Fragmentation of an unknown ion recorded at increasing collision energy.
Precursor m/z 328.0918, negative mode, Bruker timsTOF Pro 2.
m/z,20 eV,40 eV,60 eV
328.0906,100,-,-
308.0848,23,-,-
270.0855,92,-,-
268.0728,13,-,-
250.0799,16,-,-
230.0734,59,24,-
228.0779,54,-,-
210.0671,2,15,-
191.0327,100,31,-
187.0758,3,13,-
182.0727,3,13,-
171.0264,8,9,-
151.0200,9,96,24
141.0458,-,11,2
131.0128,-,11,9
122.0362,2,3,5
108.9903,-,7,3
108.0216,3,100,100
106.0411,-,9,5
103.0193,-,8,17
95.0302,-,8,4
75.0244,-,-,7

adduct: [M-H]-
formula: C14H14F3N3O3
smiles: Cc1cc(NC(=O)COc2ccccc2OCC(F)(F)F)[nH]n1
